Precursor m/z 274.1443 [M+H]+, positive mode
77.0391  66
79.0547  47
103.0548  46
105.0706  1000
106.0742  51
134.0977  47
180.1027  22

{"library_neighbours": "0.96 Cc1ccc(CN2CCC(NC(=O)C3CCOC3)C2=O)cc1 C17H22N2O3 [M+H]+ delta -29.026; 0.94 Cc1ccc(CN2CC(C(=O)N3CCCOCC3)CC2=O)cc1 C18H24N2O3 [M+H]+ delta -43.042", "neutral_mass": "273.1365", "candidate_formulas": "C9H19N7OS (-0.6 ppm), C7H21FN5O3P (+1.5 ppm), C16H19NO3 (+1.9 ppm), C10H20N5O2P (+5.7 ppm); 13 CHNOPSFCl formulas within 10 ppm", "formula": "C16H19NO3", "fragments": "134.0977 C9H12N+, 105.0706 C8H9+, 103.0548 C8H7+, 79.0547 C6H7+, 77.0391 C6H5+", "smiles": "O=C(O)CN(CCc1ccccc1)C(=O)C1CC=CC1", "instrument": "Bruker timsTOF Pro 2", "collision_energy": "40 eV", "ccs": "159.1"}
